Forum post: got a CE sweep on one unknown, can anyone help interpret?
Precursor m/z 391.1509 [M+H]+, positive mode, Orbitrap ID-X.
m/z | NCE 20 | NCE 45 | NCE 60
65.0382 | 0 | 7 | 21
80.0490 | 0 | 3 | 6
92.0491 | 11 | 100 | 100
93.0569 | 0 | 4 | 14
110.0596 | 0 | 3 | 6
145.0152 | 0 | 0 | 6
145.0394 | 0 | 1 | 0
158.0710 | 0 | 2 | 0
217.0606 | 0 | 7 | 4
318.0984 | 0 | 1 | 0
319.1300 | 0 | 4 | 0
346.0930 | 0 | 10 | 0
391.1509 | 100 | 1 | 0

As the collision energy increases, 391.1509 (C20H19N6O3+) gives way to 92.0491 (C6H6N+) as the dominant ion.
Question: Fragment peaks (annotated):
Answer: 93.0569 C6H7N+, 92.0491 C6H6N+
Question: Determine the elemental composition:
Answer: C20H18N6O3
Question: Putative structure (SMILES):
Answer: CCn1c(=O)[nH]c2cc(C(=O)Nc3cnn(Cc4cccnc4)c3)ccc2c1=O
